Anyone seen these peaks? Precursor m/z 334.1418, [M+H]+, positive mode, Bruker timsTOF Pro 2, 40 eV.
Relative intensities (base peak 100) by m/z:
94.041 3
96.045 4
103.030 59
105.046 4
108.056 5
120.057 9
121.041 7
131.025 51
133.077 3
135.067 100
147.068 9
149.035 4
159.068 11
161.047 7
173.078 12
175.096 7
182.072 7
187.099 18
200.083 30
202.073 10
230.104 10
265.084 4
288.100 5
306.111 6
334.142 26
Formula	C17H15N7O
Smiles	N#Cc1ccc(C(=O)N2CCC(Nc3ccc4nccn4n3)C2)nc1
